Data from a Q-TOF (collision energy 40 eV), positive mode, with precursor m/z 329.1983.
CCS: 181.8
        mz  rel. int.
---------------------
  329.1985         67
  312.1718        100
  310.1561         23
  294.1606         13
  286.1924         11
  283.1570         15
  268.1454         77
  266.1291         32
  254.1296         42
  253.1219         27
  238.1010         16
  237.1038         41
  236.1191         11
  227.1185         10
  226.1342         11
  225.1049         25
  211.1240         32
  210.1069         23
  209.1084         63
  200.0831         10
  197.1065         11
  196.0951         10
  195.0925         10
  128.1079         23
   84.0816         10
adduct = [M+H]+
neutral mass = 328.1899
formula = C18H24N4O2
rdbe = 9
groups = amide, alcohol, tertiary amine, benzene ring, piperidine, pyrazole
smiles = NC(=O)c1cn(-c2ccccc2)nc1C1CCCN(CCCO)C1
